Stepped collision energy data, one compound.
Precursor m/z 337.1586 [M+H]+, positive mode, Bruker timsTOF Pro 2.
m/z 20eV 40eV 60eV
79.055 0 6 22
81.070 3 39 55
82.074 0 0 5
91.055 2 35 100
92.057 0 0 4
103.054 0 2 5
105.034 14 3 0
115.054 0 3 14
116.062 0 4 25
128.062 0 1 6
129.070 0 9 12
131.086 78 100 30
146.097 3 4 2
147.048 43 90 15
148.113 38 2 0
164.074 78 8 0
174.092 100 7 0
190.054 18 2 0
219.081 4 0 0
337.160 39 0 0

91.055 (C7H7+) becomes the base peak at high energy, while 174.092 (C11H12NO+) holds that role at low energy.
Which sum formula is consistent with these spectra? C17H24N2O3S
Structure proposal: O=C(NCC1CCS(=O)(=O)CC1)NCC1CC1c1ccccc1
